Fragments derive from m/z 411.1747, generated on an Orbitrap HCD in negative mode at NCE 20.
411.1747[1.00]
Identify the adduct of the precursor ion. [M-H]-
Elemental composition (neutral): C23H28N2O3S
